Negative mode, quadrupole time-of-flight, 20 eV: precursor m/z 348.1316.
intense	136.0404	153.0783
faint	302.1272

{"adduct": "[M+HCOO]-", "neutral_mass": "303.1331", "formula": "C14H17N5O3", "fragments": "153.0783 C6H9N4O-, 136.0404 C7H6NO2-", "smiles": "CCn1cc(NC(=O)NCCc2ccc([N+](=O)[O-])cc2)cn1"}
